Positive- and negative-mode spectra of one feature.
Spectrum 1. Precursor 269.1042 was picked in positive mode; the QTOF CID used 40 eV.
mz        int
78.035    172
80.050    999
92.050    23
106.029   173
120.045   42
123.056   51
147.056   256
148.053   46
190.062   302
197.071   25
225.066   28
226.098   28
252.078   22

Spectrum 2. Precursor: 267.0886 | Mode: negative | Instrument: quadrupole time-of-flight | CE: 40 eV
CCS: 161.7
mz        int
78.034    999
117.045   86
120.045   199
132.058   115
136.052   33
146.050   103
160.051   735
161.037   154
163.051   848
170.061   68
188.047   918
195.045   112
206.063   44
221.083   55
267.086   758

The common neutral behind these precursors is 268.0969 from 269.1042 as [M+H]+, 268.0959 from 267.0886 as [M-H]-.
{"formula": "C14H12N4O2", "fragments": "from the [M+H]+ precursor, 190.062 C9H8N3O2+, 147.056 C8H7N2O+, 106.029 C6H4NO+, 80.050 C5H6N+, 78.035 C5H4N+", "smiles": "Cc1oc2ncnc(NC(=O)c3cccnc3)c2c1C"}
